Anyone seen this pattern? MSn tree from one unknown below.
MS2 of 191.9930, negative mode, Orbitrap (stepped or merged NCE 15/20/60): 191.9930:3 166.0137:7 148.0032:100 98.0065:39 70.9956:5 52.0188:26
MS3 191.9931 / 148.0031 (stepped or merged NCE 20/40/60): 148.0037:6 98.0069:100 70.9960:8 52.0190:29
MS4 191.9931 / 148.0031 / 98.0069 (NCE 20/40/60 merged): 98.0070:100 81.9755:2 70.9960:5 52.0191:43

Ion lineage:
C6H4F2NO2S-, minus CO2 gives C5H4F2NS-, minus CF2 gives C4H4NS-
1. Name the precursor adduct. [M-H]-
2. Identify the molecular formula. C6H5F2NO2S
3. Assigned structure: Cc1csc(C(F)(F)C(=O)O)n1
4. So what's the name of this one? 2,2-difluoro-2-(4-methyl-1,3-thiazol-2-yl)acetic acid
